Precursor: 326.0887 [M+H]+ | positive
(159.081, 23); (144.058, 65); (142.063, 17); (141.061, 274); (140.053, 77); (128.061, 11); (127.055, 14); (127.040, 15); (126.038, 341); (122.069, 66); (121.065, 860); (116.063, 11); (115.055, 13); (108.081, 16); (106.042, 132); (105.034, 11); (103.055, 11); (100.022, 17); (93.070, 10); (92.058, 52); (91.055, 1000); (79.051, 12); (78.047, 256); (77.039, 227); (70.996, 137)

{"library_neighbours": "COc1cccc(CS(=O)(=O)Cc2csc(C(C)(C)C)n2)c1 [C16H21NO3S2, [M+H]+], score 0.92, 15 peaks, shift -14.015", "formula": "C15H19NO3S2", "fragments": "141.061 C7H11NS+; 126.038 C6H8NS+; 121.065 C8H9O+; 91.055 C7H7+; 78.047 C6H6+", "diagnostic_ions": "91.055 = benzyl/tropylium; 77.039 = phenyl", "name": "4-{[(3-methoxyphenyl)methanesulfonyl]methyl}-2-(propan-2-yl)-1,3-thiazole", "smiles": "COc1cccc(CS(=O)(=O)Cc2csc(C(C)C)n2)c1", "instrument": "Bruker timsTOF Pro 2", "collision_energy": "60 eV", "ccs": "167.5"}
